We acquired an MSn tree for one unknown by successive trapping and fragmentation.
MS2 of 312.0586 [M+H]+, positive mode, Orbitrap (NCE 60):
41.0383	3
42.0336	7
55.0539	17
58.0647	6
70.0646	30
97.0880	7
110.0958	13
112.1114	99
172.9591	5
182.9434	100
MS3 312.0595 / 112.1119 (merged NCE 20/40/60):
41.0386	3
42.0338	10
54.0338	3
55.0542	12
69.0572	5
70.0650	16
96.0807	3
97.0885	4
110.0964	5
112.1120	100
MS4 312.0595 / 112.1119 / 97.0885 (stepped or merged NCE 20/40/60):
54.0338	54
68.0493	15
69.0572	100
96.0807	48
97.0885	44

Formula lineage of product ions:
C14H19BrNO2+, minus C7H5BrO2 gives C7H14N+, minus CH3 gives C6H11N+
1. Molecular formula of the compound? C14H18BrNO2
2. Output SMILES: CC(CN1CCCC1)OC(=O)c1ccc(Br)cc1
